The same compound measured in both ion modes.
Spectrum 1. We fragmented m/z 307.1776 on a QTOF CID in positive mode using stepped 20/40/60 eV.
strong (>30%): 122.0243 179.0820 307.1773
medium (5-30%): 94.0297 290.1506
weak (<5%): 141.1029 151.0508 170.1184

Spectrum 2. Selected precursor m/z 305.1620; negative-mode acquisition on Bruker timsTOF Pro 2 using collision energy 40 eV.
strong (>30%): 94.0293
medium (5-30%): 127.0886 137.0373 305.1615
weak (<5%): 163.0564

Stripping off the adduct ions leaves 306.1703 from 307.1776 as [M+H]+; 306.1693 from 305.1620 as [M-H]-.
Q: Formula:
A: C15H22N4O3
Q: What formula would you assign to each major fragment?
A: from the [M+H]+ precursor, 290.1506 C15H20N3O3+, 179.0820 C9H11N2O2+, 151.0508 C7H7N2O2+, 122.0243 C6H4NO2+, 94.0297 C5H4NO+
Q: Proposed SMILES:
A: NC(=O)C1CCN(CCCNC(=O)c2ccc(O)nc2)CC1
Q: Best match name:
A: N-[3-(4-carbamoylpiperidin-1-yl)propyl]-6-hydroxypyridine-3-carboxamide
